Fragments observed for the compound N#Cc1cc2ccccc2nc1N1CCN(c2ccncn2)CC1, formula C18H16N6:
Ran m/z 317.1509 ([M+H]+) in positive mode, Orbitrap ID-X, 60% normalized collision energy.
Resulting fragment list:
68.0491 8 C4H6N+
69.0444 5
78.0335 6
81.0444 4 C4H5N2+
95.0600 100
122.0709 81 C6H8N3+
153.0445 6 C10H5N2+
169.0758 7 C11H9N2+
171.0552 17
194.0712 5 C12H8N3+
195.0915 7 C13H11N2+
196.0868 25 C12H10N3+
205.0762 5 C14H9N2+
207.0792 5 C13H9N3+
222.1027 86 C14H12N3+
223.0980 7 C13H11N4+
